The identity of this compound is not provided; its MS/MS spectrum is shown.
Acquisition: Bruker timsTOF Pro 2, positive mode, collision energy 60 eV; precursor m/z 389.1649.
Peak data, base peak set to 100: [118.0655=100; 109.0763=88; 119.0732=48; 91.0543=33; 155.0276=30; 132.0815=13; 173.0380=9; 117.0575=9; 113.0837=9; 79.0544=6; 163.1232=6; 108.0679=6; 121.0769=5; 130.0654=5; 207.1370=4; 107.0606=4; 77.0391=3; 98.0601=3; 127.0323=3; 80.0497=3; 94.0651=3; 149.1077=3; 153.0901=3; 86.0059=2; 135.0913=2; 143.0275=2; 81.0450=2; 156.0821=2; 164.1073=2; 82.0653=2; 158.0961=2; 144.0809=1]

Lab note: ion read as [M+H]+, so M = 389.1649 - 1.0073 = 388.1576 Da.
Candidate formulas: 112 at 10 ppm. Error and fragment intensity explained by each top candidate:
C12H24N10OS2 +0.1 ppm, 100%
C16H25FN4O4S -1.1 ppm, 100%
C14H19F3N8O2 -1.8 ppm, 100%
C19H24N4O3S +1.8 ppm, 100%
C17H29N2O4PS -2.4 ppm, 100%
Fragment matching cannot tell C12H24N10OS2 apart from C19H24N4O3S; the correct formula is C19H24N4O3S (+1.8 ppm, RDBE 10).
Working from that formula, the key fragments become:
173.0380 C6H9N2O2S+, loss of C13H16N2O
155.0276 C6H7N2OS+, loss of C13H18N2O2
119.0732 C8H9N+, loss of C11H16N3O3S
118.0655 C8H8N+, loss of C11H17N3O3S
117.0575 C8H7N+, loss of C11H18N3O3S
109.0763 C6H9N2+, loss of C13H16N2O3S
91.0543 C7H7+, loss of C12H18N4O3S; benzyl/tropylium
Structure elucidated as Cc1nn(CC(=O)NCC2CC2)c(C)c1S(=O)(=O)N1CCc2ccccc21; its formula is C19H24N4O3S.
